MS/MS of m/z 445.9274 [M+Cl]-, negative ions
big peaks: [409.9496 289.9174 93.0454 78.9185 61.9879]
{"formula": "C15H15Br2N3O", "fragments": "409.9496 C15H14Br2N3O-; 289.9174 C9H10Br2N-; 93.0454 C5H5N2-; 78.9185 Br-", "class": "Benzenoids > Benzene and substituted derivatives", "smiles": "CC(C)c1cc(Br)c(NC(=O)Nc2cccnc2)c(Br)c1", "instrument": "Orbitrap ID-X", "collision_energy": "merged NCE 15/20/60"}
